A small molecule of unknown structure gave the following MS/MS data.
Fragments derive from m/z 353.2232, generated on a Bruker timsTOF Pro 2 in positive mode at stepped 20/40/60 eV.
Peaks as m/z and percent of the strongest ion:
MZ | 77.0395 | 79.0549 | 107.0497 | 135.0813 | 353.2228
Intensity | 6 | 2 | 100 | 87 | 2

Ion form [M+H]+; neutral M computed as 353.2232 - 1.0073 = 352.2159.
Mass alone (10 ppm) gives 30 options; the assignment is C22H28N2O2, error +2.4 ppm, RDBE 10.
Given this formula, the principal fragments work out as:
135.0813 C9H11O+, loss of C13H18N2O
107.0497 C7H7O+, loss of C15H22N2O; hydroxybenzyl
77.0395 C6H5+, loss of C16H24N2O2; phenyl
Substructure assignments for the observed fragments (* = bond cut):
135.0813 *Cc1ccc(OCC)cc1
Confirmed: c1cccc2c1CCCC2NC(=O)CN(C)Cc1ccc(OCC)cc1 (C22H28N2O2).
Can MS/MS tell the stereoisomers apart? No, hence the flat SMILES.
